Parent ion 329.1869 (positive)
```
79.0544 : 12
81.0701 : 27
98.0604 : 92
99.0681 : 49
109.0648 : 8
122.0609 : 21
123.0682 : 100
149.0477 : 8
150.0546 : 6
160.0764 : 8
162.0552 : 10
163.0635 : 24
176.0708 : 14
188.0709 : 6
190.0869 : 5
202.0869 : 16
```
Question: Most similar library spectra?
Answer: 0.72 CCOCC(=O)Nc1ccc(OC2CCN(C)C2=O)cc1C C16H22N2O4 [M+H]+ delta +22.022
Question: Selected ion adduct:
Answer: [M+H]+
Question: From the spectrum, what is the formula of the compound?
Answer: C19H24N2O3
Question: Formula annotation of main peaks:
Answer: 123.0682 C7H9NO+, 99.0681 C5H9NO+, 98.0604 C5H8NO+
Question: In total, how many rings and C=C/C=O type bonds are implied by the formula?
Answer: 9
Question: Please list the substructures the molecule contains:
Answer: amide; lactam; benzene ring
Question: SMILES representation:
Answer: Cc1cc(OC2CCN(C)C2=O)ccc1NC(=O)C1CC1C1CC1
Question: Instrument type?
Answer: Bruker timsTOF Pro 2
Question: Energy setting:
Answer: 40 eV
Question: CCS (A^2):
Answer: 188.4
